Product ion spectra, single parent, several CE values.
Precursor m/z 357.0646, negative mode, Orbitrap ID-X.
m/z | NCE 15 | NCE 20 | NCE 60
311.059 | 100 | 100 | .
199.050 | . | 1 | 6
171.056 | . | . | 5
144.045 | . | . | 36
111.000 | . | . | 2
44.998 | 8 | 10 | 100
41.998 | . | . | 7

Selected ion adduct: [M+HCOO]-
Can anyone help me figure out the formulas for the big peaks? 311.059 C17H12ClN2O2-
From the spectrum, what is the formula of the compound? C17H13ClN2O2
Output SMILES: n1cc(CNC(=O)c2cccc(Cl)c2)cc(-c2ccco2)c1
